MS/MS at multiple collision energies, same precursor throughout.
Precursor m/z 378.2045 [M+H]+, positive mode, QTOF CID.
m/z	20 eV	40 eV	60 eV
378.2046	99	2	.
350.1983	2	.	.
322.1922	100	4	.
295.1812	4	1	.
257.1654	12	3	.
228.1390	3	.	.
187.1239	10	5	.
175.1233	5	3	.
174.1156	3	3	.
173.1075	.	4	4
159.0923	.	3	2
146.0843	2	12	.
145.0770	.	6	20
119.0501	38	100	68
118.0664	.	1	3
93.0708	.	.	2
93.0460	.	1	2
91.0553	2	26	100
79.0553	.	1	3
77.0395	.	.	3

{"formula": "C20H23N7O", "smiles": "Cc1ccccc1C(=O)NCC12CCCC1CN(c1ccc3nnnn3n1)C2"}
